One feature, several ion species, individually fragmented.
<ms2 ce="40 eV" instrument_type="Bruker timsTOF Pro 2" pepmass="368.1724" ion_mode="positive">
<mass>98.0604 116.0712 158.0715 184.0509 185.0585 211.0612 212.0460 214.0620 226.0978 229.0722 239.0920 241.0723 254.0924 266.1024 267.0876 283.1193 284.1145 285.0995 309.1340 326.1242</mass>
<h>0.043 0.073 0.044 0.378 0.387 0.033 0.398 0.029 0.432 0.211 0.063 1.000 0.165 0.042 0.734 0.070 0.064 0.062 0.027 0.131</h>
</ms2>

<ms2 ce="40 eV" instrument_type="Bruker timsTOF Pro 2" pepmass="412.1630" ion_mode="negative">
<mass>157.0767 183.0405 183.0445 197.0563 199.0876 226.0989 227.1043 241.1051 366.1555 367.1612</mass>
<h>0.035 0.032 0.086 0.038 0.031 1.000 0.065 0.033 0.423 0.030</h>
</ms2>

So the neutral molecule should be 367.1651 from 368.1724 as [M+H]+, 367.1648 from 412.1630 as [M+HCOO]-.
{"formula": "C19H21N5O3", "fragments": "from the [M+H]+ precursor, 267.0876 C14H11N4O2+, 241.0723 C12H9N4O2+, 226.0978 C13H12N3O+, 212.0460 C11H6N3O2+, 184.0509 C10H6N3O+", "name": "N-{1-[6-(furan-2-yl)-1-(propan-2-yl)-1H-pyrazolo[3,4-b]pyridine-4-carbonyl]azetidin-3-yl}acetamide", "smiles": "CC(=O)NC1CN(C(=O)c2cc(-c3ccco3)nc3c2cnn3C(C)C)C1"}
